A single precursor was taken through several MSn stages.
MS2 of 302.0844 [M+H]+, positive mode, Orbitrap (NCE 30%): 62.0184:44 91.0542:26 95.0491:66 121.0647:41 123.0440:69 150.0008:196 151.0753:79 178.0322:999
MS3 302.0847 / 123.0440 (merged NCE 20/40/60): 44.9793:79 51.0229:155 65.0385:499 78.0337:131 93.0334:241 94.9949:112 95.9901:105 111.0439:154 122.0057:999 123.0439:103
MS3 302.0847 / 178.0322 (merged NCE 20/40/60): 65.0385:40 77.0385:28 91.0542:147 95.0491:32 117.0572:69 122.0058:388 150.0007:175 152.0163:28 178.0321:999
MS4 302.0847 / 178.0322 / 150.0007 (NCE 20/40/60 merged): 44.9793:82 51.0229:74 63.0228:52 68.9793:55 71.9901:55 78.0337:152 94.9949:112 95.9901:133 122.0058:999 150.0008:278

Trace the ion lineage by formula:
C16H16NO3S+, minus C9H9NOS gives C7H7O2+
C16H16NO3S+, minus C7H8O2 gives C9H8NOS+, minus C2H4 gives C7H4NOS+
1. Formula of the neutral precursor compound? C16H15NO3S
2. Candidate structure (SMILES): COc1ccccc1OCCSc1nc2ccccc2o1
